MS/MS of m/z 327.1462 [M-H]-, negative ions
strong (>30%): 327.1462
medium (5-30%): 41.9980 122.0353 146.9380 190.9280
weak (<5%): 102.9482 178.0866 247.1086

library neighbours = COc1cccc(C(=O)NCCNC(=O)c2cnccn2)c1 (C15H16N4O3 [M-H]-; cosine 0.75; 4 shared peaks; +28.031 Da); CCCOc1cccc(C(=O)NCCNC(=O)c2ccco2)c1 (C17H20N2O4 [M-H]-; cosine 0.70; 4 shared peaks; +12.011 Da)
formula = C17H20N4O3
groups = amide; benzene ring
smiles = CC(C)Oc1ccc(C(=O)NCCNC(=O)c2cnccn2)cc1
instrument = Orbitrap ID-X
collision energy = NCE 20%
